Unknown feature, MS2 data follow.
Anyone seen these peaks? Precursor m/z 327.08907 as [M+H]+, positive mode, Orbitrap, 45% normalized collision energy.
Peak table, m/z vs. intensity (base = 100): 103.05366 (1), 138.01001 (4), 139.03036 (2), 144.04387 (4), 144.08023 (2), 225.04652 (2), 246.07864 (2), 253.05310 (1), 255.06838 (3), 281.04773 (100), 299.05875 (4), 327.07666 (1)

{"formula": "C18H15ClN2O2", "smiles": "CCOC(=O)c1cn(-c2ccc(Cl)cc2)nc1-c1ccccc1", "name": "ethyl 1-(4-chlorophenyl)-3-phenyl-1H-pyrazole-4-carboxylate"}
